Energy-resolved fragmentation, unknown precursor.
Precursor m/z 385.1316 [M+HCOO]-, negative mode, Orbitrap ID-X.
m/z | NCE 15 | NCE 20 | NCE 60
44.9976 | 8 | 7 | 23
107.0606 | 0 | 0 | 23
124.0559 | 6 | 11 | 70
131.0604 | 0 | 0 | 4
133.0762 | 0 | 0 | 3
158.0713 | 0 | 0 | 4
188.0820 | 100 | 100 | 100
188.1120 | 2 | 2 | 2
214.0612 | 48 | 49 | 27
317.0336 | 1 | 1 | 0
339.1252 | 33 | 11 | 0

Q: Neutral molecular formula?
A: C18H17FN4O2
Q: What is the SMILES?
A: Cc1ccn2c(=O)c(NC(=O)Nc3ccc(C)c(F)c3)c(C)nc2c1
